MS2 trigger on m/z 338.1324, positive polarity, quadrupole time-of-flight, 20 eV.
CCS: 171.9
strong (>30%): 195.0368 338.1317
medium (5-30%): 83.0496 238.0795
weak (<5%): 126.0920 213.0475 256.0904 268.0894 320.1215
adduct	[M+H]+
formula	C16H17F2N3O3
fragments	320.1215 C16H16F2N3O2+, 238.0795 C11H10F2N3O+, 195.0368 C9H5F2N2O+, 126.0920 C7H12NO+, 83.0496 C5H7O+
smiles	O=C(c1cccc2[nH]c(C(F)F)nc12)N1CCOC2(CCOC2)C1
